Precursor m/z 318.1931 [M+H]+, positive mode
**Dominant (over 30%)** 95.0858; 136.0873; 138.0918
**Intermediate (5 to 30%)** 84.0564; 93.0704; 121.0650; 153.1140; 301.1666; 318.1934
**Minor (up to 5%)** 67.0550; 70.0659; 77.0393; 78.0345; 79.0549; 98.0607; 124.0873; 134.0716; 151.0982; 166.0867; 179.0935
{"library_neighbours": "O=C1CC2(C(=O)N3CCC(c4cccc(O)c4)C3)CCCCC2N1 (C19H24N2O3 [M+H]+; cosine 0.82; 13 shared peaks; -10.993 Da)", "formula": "C16H23N5O2", "diagnostic_ions": "70.0659 = pyrrolinium (proline/pyrrolidine immonium)", "rdbe": "8", "smiles": "Cc1nc(C2CCCN2C(=O)C23CCCCC2NC(=O)C3)n[nH]1", "name": "(3aRS,7aSR)-3a-[(2S)-2-(5-methyl-1H-1,2,4-triazol-3-yl)pyrrolidine-1-carbonyl]-octahydro-1H-indol-2-one", "instrument": "Bruker timsTOF Pro 2", "collision_energy": "40 eV", "ccs": "171.1"}
